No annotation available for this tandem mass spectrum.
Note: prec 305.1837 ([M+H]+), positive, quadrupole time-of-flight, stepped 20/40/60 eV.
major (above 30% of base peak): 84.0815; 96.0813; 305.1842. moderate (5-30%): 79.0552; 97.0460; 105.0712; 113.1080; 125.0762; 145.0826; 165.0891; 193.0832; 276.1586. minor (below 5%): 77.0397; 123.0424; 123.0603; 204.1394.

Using [M+H]+, the arithmetic 305.1837 - 1.0073 gives 304.1764 Da for M.
Candidate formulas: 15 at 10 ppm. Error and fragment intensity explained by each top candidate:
C15H23F3N2O +0.6 ppm, 95%
C13H20N8O +1.4 ppm, 91%
C10H21FN8O2 -2.4 ppm, 90%
C18H22F2N2 +4.3 ppm, 92%
C15H26F2N2S -6.7 ppm, 89%
m/z 165.0891 cannot arise from C18H22F2N2, but from C15H23F3N2O it is readily C8H12F3+.
Fragment-based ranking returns C15H23F3N2O; error = +0.6 ppm, RDBE = 4.
How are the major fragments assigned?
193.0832 C9H12F3O+, loss of C6H12N2
165.0891 C8H12F3+, loss of C7H12N2O
145.0826 C8H11F2+, loss of C7H13FN2O
125.0762 C8H10F+, loss of C7H14F2N2O
113.1080 C6H13N2+, loss of C9H11F3O
96.0813 C6H10N+, loss of C9H14F3NO
84.0815 C5H10N+, loss of C10H14F3NO
Final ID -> NC1CC12CC(NC(=O)CC1CCC(C(F)(F)F)CC1)C2 | C15H23F3N2O
